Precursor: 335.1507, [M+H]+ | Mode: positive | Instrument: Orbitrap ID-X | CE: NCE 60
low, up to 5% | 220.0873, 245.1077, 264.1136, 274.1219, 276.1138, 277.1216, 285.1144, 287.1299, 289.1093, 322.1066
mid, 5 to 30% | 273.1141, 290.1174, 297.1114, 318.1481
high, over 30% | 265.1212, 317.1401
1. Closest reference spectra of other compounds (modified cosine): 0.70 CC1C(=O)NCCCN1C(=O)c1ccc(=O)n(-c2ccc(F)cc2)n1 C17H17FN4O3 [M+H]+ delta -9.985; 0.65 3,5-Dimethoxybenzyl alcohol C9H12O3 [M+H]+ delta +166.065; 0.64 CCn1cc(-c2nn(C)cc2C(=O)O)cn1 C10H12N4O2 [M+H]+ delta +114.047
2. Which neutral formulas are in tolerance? C10H20FN8O2P (+1.0 ppm), C19H18N4O2 (+1.3 ppm), C12H24F2O8 (-1.5 ppm), C16H19FN4O3 (-2.1 ppm), C17H23N2O3P (-3.6 ppm); 30 CHNOPSFCl formulas within 5 ppm
3. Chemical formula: C19H18N4O2
4. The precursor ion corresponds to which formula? C19H19N4O2+
5. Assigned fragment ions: 318.1481 C19H18N4O+; 317.1401 C19H17N4O+; 287.1299 C18H15N4+; 273.1141 C17H13N4+
6. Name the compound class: Indanes
7. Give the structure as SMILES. OCCn1cc(-c2ccc3c(c2)CCC3=NO)c(-c2ccncc2)n1
